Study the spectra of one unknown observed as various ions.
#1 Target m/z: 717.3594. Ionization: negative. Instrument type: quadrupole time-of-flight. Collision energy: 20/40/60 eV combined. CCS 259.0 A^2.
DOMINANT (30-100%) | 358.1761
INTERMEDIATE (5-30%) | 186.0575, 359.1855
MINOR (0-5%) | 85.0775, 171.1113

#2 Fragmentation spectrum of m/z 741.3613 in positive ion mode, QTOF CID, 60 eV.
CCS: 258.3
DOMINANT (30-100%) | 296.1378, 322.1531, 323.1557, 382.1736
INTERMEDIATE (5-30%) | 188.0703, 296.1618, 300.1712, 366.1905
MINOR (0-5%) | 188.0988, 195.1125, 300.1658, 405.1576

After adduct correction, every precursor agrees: 359.1833 from 717.3594 as [2M-H]-, 359.1860 from 741.3613 as [2M+Na]+.
Q: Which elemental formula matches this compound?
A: C19H25N3O4
Q: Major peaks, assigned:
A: from the [2M+Na]+ precursor, 382.1736 C19H25N3NaO4+; 322.1531 C17H21N3NaO2+; 300.1712 C17H22N3O2+; 296.1378 C15H19N3NaO2+; 188.0703 C11H10NO2+
Q: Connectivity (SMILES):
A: CC(CC(=O)O)N1CCN(C(=O)CN2C(=O)CCc3ccccc32)CC1
Q: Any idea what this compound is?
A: 3-{4-[2-(2-oxo-1,2,3,4-tetrahydroquinolin-1-yl)acetyl]piperazin-1-yl}butanoic acid
